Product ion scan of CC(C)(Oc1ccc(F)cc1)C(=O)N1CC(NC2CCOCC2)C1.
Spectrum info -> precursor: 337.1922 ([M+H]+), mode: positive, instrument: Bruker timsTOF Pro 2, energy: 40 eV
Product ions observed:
strong (>30%): 70.065 96.081 140.108 197.166
medium (5-30%): 82.065 84.081 114.092 153.072
Collision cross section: 175.4
